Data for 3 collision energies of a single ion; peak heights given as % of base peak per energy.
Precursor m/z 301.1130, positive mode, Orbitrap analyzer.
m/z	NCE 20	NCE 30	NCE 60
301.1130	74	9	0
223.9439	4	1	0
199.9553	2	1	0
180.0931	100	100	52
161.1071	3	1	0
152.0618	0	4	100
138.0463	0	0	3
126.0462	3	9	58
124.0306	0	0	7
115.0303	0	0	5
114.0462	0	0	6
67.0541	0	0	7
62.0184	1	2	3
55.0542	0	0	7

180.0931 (C9H11FN3+) is most intense at low collision energy but is overtaken by 152.0618 (C7H7FN3+) at high collision energy.
Q: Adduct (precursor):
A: [M+H]+
Q: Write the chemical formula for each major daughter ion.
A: 180.0931 C9H11FN3+, 152.0618 C7H7FN3+, 126.0462 C5H5FN3+
Q: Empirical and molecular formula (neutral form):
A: C12H17FN4O2S
Q: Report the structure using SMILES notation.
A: C1(S(=O)(=O)NC2CCCN(c3ncc(F)cn3)C2)CC1
Q: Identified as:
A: N-[1-(5-fluoropyrimidin-2-yl)piperidin-3-yl]cyclopropanesulfonamide
